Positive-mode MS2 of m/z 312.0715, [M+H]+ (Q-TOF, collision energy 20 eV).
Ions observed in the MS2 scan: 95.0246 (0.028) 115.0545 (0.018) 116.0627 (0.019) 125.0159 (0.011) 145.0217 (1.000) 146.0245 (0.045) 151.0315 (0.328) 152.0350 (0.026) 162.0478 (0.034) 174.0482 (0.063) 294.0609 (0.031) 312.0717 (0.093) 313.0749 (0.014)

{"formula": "C14H12ClF2N3O", "smiles": "O=C(NC1CC1c1cccc(Cl)c1)c1ccn(C(F)F)n1"}
